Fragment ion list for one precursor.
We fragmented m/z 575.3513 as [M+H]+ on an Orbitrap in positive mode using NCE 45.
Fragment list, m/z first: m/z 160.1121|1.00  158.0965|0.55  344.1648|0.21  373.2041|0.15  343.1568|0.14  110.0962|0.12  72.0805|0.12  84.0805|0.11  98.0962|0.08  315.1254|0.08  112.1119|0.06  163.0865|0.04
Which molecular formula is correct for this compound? C36H42N6O. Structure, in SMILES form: Cc1cn(CCN2CCN(c3ccccc3-c3cc(C#N)cc(C(=O)NCCCN4CCCC4)c3)CC2)c2ccccc12.
